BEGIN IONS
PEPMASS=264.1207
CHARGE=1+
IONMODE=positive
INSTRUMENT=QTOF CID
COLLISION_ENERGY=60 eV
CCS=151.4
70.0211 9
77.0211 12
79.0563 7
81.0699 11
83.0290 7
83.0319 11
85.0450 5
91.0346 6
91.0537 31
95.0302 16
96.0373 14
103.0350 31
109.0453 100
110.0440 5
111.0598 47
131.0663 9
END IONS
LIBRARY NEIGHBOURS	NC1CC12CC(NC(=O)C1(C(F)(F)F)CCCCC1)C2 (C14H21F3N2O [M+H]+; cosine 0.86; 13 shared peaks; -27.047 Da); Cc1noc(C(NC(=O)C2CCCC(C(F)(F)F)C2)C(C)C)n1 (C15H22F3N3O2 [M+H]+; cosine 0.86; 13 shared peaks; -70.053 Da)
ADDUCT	[M+H-H2O]+
NEUTRAL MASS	281.1239
FORMULA	C12H18F3NO3
SMILES	CC(CNC(=O)C1CCCCC1C(F)(F)F)C(=O)O
NAME	2-methyl-3-{[2-(trifluoromethyl)cyclohexyl]formamido}propanoic acid
